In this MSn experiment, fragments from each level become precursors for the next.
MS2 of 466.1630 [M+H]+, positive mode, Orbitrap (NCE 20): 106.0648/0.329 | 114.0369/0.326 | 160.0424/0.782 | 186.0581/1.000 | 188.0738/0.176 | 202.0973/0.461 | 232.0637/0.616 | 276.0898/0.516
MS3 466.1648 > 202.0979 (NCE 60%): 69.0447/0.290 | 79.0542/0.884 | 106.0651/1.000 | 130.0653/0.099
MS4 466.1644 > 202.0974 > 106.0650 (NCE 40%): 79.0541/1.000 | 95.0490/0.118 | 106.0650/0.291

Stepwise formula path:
C21H28N3O7S+ -(C10H16O6S)-> C11H12N3O+ -(C4H4N2O)-> C7H8N+
Composition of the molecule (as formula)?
C21H27N3O7S
Assigned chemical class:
Beta lactams
Compound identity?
bacampicillin
Identify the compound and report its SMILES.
CCOC(=O)OC(C)OC(=O)C1N2C(=O)C(NC(=O)C(N)c3ccccc3)C2SC1(C)C
